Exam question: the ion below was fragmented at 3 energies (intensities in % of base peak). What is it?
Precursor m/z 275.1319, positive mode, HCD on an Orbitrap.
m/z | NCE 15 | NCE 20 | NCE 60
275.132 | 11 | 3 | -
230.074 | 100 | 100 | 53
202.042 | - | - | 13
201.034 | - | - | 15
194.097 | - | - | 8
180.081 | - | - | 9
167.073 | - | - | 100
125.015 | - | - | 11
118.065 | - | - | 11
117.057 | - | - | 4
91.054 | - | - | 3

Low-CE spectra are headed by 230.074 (C14H13ClN+); high-CE spectra are headed by 167.073 (C12H9N+).
1. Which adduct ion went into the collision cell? [M+H]+
2. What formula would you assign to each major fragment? 230.074 C14H13ClN+, 202.042 C12H9ClN+, 201.034 C12H8ClN+, 167.073 C12H9N+, 125.015 C7H6Cl+, 118.065 C8H8N+
3. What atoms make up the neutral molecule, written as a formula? C16H19ClN2
4. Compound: Dexchlorpheniramine
5. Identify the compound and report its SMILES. CN(C)CCC(c1ccc(Cl)cc1)c1ccccn1
